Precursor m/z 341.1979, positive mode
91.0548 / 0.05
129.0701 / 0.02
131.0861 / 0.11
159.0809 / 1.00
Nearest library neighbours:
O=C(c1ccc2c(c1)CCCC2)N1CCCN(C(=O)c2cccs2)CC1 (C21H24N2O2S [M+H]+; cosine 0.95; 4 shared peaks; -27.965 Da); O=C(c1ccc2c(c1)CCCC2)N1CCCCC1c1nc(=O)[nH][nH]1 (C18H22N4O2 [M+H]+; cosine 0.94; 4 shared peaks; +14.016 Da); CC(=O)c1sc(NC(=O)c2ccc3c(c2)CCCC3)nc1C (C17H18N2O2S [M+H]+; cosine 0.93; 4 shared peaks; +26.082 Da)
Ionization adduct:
[M+H]+
What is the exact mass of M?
340.1899
Candidate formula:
C19H24N4O2
Informative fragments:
91.0548 = benzyl/tropylium
Q: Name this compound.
2-(4-ethyl-4H-1,2,4-triazol-3-yl)-4-(5,6,7,8-tetrahydronaphthalene-2-carbonyl)morpholine
Enter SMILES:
CCn1cnnc1C1CN(C(=O)c2ccc3c(c2)CCCC3)CCO1
MS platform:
Bruker timsTOF Pro 2
Collision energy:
40 eV
CCS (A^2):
184.0
